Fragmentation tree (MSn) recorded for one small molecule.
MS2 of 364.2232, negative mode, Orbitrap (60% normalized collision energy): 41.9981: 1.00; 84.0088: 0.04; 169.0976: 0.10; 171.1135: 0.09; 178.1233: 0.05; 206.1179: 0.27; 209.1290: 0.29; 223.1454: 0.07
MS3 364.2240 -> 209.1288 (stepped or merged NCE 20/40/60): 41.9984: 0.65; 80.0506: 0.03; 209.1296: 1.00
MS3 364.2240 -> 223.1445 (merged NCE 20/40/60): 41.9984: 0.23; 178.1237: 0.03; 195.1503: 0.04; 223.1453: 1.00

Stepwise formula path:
C19H30N3O4- -(C8H13NO2)-> C11H17N2O2-
C19H30N3O4- -(C7H11NO2)-> C12H19N2O2-
1. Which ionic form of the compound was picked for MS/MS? [M-H]-
2. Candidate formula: C19H31N3O4
3. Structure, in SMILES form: CC1CC(C)(C)CC2(C1)NC(=O)N(CC(=O)NC(C)(CO)C1CC1)C2=O
